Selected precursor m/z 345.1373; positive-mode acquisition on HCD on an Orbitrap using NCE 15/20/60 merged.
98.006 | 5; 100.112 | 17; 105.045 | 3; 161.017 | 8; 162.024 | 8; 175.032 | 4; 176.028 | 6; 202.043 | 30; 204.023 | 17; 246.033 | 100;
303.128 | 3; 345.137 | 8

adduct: [M+H]+
neutral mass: 344.1307
candidate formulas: C17H20N4O2S (-2.0 ppm), C18H26Cl2O2 (-2.8 ppm), C10H25N4O5PS (+4.9 ppm); 34 CHNOPSFCl formulas within 5 ppm
formula: C17H20N4O2S
precursor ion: C17H21N4O2S+
groups: amide; pyridine; piperidine
smiles: s1nc(-c2ccccn2)c(NC(C)=O)c1C(=O)N1CCC(C)CC1
name: N-[5-(4-METHYLPIPERIDINE-1-CARBONYL)-3-(PYRIDIN-2-YL)-1,2-THIAZOL-4-YL]ACETAMIDE
